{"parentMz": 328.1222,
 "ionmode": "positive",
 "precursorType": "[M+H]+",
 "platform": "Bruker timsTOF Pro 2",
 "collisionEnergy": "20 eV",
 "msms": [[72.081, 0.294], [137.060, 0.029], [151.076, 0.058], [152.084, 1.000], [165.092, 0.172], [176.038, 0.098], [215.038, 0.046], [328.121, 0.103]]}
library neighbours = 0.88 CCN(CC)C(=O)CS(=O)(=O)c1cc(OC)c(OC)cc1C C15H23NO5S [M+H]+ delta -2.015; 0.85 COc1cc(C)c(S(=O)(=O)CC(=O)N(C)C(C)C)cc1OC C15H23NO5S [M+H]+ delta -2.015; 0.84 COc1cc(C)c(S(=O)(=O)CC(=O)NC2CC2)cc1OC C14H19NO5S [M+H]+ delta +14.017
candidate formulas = C15H21NO5S (+2.7 ppm), C13H18ClF4N3 (+7.3 ppm), C12H25NO5S2 (-7.6 ppm); 46 CHNOPSFCl formulas within 10 ppm
formula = C15H21NO5S
groups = amide, sulfone, methoxy, benzene ring
smiles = COc1cc(C)c(S(=O)(=O)CC(=O)N(C)C2CC2)cc1OC
